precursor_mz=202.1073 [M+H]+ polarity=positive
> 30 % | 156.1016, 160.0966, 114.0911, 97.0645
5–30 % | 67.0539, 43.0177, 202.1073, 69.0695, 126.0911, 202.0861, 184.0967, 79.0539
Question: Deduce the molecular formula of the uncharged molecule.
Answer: C9H15NO4
Question: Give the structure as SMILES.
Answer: CC(=O)NC(C(=O)O)C1CCOCC1
Question: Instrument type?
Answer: Orbitrap ID-X
Question: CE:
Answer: merged NCE 15/20/60
